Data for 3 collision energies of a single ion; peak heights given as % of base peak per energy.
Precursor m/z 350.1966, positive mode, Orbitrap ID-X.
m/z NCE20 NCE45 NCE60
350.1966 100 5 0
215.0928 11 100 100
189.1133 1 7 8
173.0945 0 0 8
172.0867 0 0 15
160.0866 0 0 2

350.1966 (C20H24N5O+) dominates at low energy and 215.0928 (C11H11N4O+) at high energy.
- Name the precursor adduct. [M+H]+
- What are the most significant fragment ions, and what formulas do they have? 215.0928 C11H11N4O+; 172.0867 C10H10N3+
- what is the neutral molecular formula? C20H23N5O
- Tentative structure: Cn1nc(-c2cccnc2)cc1CNC(=O)NCCCc1ccccc1
